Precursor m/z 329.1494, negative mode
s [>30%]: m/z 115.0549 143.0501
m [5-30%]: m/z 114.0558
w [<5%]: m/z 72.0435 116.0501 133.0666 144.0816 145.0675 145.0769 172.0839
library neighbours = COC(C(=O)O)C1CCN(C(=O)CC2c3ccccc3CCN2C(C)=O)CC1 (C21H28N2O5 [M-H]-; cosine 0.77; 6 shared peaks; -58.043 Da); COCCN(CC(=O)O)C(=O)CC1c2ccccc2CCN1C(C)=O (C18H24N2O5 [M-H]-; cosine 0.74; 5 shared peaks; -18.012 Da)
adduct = [M-H]-
formula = C18H22N2O4
precursor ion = C18H21N2O4-
fragments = 172.0839 C7H12N2O3-; 144.0816 C10H10N-; 143.0501 C10H7O-; 115.0549 C9H7-; 114.0558 C5H8NO2-
smiles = c12ccccc1C(CC(=O)N(CC(=O)O)C1CC1)N(C(C)=O)CC2
instrument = Bruker timsTOF Pro 2
collision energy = 60 eV
ccs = 252.3
